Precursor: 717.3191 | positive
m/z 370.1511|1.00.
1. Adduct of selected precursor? [2M+Na]+
2. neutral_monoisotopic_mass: 347.1634
3. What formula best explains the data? C21H21N3O2
4. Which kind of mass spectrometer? Bruker timsTOF Pro 2
5. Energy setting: 40 eV
6. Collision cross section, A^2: 268.9
